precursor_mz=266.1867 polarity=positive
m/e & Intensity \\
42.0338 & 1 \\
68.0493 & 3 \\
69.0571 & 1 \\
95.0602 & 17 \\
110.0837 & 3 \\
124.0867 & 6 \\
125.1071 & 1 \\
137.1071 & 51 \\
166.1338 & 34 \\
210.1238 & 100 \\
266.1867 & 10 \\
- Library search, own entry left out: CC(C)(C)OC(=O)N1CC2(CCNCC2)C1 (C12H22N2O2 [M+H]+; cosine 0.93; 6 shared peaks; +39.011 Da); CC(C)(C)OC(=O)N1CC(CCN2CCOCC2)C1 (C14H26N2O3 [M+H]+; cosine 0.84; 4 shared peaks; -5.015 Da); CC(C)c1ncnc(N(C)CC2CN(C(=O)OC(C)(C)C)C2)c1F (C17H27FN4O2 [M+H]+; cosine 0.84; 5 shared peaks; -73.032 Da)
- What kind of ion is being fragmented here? [M+H]+
- Assigned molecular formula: C14H23N3O2
- Functional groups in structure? carbamate; pyrazole
- Molecular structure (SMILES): CC(C)c1n[nH]c2c1CN(C(=O)OC(C)(C)C)CC2
- Which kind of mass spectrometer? Orbitrap ID-X, MSn scans merged into one pseudo-MS2
- CE: stepped or merged NCE 20/30/40/60
